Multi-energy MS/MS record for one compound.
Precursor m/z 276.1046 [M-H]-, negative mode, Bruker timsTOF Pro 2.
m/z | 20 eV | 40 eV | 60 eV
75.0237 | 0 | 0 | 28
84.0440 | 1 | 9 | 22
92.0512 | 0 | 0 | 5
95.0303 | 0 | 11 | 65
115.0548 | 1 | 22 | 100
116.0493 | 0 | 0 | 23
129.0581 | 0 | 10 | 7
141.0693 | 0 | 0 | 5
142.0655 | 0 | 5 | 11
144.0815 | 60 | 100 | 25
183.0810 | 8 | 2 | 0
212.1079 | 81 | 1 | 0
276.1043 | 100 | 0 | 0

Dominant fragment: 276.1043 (C15H15FNO3-) at low energy, 115.0548 (C9H7-) at high energy.
Fragments: 212.1079 C14H14NO-, 144.0815 C10H10N-, 142.0655 C10H8N-, 116.0493 C8H6N-, 115.0548 C9H7-, 95.0303 C6H4F-, 84.0440 C4H6NO-, 75.0237 C6H3-
Formula: C15H16FNO3
Smiles: O=C(O)C1(C(=O)NCC2(c3ccccc3F)CC2)CC1
Name: 1-({[1-(2-fluorophenyl)cyclopropyl]methyl}carbamoyl)cyclopropane-1-carboxylic acid
